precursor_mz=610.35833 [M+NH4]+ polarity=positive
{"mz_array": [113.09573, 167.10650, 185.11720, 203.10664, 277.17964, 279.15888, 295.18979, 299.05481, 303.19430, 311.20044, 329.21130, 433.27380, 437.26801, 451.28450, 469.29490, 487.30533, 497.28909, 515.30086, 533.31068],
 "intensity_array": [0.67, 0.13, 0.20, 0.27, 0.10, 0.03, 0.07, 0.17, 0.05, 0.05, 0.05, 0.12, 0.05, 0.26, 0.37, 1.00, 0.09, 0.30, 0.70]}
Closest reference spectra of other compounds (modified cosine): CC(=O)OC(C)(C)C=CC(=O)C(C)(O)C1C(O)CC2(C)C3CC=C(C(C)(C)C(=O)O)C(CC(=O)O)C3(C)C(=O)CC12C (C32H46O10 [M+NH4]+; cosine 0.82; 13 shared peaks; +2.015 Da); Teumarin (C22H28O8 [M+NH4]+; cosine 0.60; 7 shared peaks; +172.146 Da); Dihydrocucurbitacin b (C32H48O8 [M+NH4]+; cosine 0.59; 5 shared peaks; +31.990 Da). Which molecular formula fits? C32H48O10. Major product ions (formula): 533.31068 C30H45O8+; 515.30086 C30H43O7+; 487.30533 C29H43O6+; 469.29490 C29H41O5+; 451.28450 C29H39O4+; 203.10664 C13H15O2+; 185.11720 C10H17O3+; 113.09573 C7H13O+. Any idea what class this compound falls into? Prenol lipids / Triterpenoids. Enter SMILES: CC(=O)OC(C)(C)CCC(=O)C(C)(O)C1C(O)CC2(C)C3CC=C(C(C)(C)C(=O)O)C(CC(=O)O)C3(C)C(=O)CC12C. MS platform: Orbitrap ID-X. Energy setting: NCE 20%.
